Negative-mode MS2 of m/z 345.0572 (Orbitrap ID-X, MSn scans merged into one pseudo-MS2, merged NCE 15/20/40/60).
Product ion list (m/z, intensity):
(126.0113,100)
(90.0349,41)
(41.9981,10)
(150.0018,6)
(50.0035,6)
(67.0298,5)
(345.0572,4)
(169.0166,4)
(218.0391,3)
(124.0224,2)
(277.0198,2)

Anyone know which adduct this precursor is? [M-H]-. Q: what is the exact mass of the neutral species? 346.0655. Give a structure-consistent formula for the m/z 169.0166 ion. C7H6ClN2O-. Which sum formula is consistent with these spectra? C16H15ClN4OS. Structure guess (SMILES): O=C(NCC(c1ccsc1)n1cccn1)Nc1ccccc1Cl.
